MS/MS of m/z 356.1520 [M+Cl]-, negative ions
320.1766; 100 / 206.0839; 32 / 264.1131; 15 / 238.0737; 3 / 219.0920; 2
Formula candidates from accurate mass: C15H23F4N3 (-0.7 ppm), C13H28N3O4P (+2.7 ppm), C10H21F2N9O (-3.5 ppm), C20H23N3O (-4.7 ppm); 9 CHNOPSFCl formulas within 5 ppm. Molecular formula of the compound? C20H23N3O. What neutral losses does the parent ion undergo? ClH (hydrogen chloride) to 320.1766. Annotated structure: c12ccc(CCC(=O)NC(C)(C)C)cc1[nH]c(-c1ccccc1)n2. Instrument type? Orbitrap ID-X. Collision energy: stepped or merged NCE 15/20/60.
